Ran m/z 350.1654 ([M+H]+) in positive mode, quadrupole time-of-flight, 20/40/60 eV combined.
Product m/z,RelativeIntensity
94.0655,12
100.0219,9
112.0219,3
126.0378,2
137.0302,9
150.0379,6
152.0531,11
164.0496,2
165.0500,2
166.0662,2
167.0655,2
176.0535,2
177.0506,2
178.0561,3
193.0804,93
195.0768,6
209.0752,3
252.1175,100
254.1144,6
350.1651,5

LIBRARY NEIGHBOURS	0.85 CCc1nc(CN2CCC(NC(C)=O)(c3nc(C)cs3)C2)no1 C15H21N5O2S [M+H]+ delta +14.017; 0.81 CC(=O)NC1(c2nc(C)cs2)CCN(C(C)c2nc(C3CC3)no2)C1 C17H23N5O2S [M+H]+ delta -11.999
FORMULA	C16H23N5O2S
RDBE	8
SMILES	CCc1noc(C(C)N2CCC(NC(C)=O)(c3nc(C)cs3)C2)n1
